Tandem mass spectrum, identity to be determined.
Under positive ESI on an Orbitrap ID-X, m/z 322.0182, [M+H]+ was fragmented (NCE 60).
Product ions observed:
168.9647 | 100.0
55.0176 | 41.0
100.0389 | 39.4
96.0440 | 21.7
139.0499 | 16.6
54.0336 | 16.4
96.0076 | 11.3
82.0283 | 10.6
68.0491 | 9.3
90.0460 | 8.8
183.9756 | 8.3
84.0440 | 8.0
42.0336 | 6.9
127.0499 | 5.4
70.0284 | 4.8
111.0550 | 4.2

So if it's [M+H]+, the molecule itself is 322.0182 - 1.0073 = 321.0109 Da.
Elemental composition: C13H12BrN3O2, -1.1 ppm, RDBE 9.
Identify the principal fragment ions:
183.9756 C7H7BrN+, loss of C6H6N2O2
168.9647 C7H6Br+, loss of C6H7N3O2
139.0499 C6H7N2O2+, loss of C7H6BrN
111.0550 C5H7N2O+, loss of C8H6BrNO
90.0460 C7H6+, loss of C6H7BrN3O2
42.0336 C2H4N+, loss of C11H9BrN2O2
The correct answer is N-[(3-BROMOPHENYL)METHYL]-2-METHOXYPYRIMIDINE-5-CARBOXAMIDE, C13H12BrN3O2, SMILES Brc1cccc(CNC(=O)c2cnc(OC)nc2)c1.
